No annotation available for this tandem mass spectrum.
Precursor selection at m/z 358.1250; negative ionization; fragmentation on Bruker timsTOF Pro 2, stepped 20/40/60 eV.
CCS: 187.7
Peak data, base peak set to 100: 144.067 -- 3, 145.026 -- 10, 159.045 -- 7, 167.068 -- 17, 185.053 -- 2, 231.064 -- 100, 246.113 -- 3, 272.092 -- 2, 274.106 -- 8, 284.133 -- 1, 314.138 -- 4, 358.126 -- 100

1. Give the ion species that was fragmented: [M-H]-
2. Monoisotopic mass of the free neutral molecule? 359.1344
3. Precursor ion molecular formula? C17H19F3NO4-
4. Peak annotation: 314.138 C16H19F3NO2-, 274.106 C13H15F3NO2-, 167.068 C10H9F2-, 145.026 C7H4F3-
5. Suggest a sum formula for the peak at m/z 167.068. C10H9F2-
6. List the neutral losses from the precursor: CO2 (carbon dioxide) to 314.138
7. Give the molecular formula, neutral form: C17H20F3NO4
8. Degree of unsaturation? 7
9. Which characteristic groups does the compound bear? carboxylic acid, amide, benzene ring, morpholine, trifluoromethyl
10. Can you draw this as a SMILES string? CC(Cc1cccc(C(F)(F)F)c1)C(=O)N1CCOC(CC(=O)O)C1
